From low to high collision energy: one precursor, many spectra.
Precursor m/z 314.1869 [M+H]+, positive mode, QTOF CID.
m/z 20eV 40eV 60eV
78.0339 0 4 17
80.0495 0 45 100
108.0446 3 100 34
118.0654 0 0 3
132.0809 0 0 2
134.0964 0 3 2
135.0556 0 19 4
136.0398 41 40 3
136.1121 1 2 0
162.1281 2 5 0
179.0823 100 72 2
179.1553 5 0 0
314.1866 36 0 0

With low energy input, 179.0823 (C9H11N2O2+) is the prominent product ion; with high energy input, 80.0495 (C5H6N+) is.
Question: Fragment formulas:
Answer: 179.0823 C9H11N2O2+; 136.0398 C7H6NO2+; 135.0556 C7H7N2O+; 108.0446 C6H6NO+; 80.0495 C5H6N+; 78.0339 C5H4N+
Question: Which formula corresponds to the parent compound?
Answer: C18H23N3O2
Question: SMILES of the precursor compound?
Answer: CCN(CCNC(=O)Cn1ccccc1=O)c1ccccc1C
